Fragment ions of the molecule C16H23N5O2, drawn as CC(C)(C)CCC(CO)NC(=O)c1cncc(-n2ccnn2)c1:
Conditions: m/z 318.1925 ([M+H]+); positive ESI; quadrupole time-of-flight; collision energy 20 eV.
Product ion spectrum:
strong (>30%): 290.187 318.193 [C16H24N5O2+] 145.040 [C8H5N2O+]
medium (5-30%): 162.066 272.176 190.073 [C8H8N5O+] 163.051 [C8H7N2O2+]
weak (<5%): 128.144 [C8H18N+] 117.045 [C7H5N2+] 69.071 [C5H9+] 300.181 [C16H22N5O+] 173.045 [C8H5N4O+]
Collision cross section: 183.5
